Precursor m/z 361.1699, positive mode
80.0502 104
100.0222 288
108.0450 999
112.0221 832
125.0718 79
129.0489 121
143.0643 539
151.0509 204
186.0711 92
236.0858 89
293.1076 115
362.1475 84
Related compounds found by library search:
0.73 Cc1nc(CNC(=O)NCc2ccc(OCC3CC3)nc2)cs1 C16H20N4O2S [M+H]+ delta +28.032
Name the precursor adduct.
[M+H]+
Possible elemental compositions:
C13H27F3N4S2 (-0.8 ppm), C12H23F3N4O5 (+1.6 ppm), C18H24N4O2S (+1.7 ppm); 74 CHNOPSFCl formulas within 10 ppm
Elemental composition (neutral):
C18H24N4O2S
Annotate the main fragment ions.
293.1076 C13H17N4O2S+, 151.0509 C7H7N2O2+, 143.0643 C6H11N2S+, 129.0489 C5H9N2S+, 112.0221 C5H6NS+, 108.0450 C6H6NO+, 100.0222 C4H6NS+, 80.0502 C5H6N+
Index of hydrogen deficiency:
9
Identify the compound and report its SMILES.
CN(Cc1cnc(C)s1)C(=O)NCc1cccnc1OC1CCCC1
What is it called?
1-{[2-(cyclopentyloxy)pyridin-3-yl]methyl}-3-methyl-3-[(2-methyl-1,3-thiazol-5-yl)methyl]urea
Instrument:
Bruker timsTOF Pro 2
CE:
20/40/60 eV combined
Collision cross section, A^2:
268.2
